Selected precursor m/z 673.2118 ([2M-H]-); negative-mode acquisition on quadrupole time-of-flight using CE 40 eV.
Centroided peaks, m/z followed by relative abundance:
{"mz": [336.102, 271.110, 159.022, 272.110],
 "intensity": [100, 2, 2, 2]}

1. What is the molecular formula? C15H19N3O4S
2. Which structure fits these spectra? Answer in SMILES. c1(S(=O)(=O)Nc2ccc(C(C)CC(=O)O)cc2)cn(C)c(C)n1
